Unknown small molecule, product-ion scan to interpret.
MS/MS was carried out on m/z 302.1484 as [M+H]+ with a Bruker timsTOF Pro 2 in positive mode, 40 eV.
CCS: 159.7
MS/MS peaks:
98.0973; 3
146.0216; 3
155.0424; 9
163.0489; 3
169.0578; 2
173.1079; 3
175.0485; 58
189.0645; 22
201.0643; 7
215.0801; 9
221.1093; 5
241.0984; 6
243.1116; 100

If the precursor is [M+H]+, then M = 302.1484 - 1.0073 = 301.1411 Da.
Even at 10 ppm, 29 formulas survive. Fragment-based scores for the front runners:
C9H24FN5OS2 +1.6 ppm, 94%
C14H18F3N3O +3.1 ppm, 97%
C12H15N9O +3.9 ppm, 91%
C8H20FN5O6 +4.5 ppm, 94%
C11H19N5O5 +8.3 ppm, 94%
Most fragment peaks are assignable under C14H18F3N3O, so it is kept (+3.1 ppm, RDBE 6).
Observed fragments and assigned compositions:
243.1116 C12H14F3N2+, loss of C2H5NO
215.0801 C10H10F3N2+, loss of C4H9NO
201.0643 C9H8F3N2+, loss of C5H11NO
189.0645 C8H8F3N2+, loss of C6H11NO
175.0485 C7H6F3N2+, loss of C7H13NO
Taken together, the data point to CC(=O)NCC1CCN(c2cccc(C(F)(F)F)n2)CC1 (C14H18F3N3O).
